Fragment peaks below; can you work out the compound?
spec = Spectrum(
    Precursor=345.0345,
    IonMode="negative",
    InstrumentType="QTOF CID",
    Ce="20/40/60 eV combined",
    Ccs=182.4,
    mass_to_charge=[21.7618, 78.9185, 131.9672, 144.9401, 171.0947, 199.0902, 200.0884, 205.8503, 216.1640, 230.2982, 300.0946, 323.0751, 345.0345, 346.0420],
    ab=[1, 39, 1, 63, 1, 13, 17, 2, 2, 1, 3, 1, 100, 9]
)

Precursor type [M-H]-; M(neutral) = 345.0345 + 1.0073 = 346.0418 Da.
Allowing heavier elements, C15H15BrN4O fits at -3.3 ppm (RDBE 10).
Explaining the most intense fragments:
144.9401 C3H2BrN2-, loss of C12H12N2O
78.9185 Br-, loss of C15H14N4O; bromide
Bond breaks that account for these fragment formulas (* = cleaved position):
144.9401 *c1[nH]ncc1Br
The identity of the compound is Cc1ccc2c(CCNC(=O)c3[nH]ncc3Br)c[nH]c2c1, formula C15H15BrN4O.
